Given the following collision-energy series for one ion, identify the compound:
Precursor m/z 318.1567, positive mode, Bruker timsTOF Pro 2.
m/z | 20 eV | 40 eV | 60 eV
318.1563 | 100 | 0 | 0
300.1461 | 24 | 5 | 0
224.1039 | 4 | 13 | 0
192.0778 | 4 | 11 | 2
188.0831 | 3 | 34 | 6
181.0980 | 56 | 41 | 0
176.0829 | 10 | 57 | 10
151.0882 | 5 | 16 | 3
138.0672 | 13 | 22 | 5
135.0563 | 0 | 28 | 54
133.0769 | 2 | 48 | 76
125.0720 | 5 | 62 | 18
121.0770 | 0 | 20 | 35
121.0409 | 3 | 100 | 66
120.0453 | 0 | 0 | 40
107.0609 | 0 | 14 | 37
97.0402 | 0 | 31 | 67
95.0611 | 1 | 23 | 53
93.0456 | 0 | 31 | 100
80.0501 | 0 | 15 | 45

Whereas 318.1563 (C15H20N5O3+) is the most intense fragment under gentle conditions, 93.0456 (C5H5N2+) prevails under harsh ones.
adduct: [M+H]+
fragments: 300.1461 C15H18N5O2+, 224.1039 C10H14N3O3+, 192.0778 C9H10N3O2+, 188.0831 C10H10N3O+, 181.0980 C9H13N2O2+, 176.0829 C9H10N3O+, 151.0882 C8H11N2O+, 138.0672 C6H8N3O+
formula: C15H19N5O3
smiles: c1cc(C)nnc1C(=O)NC1COCC1Oc1cnn(CC)c1
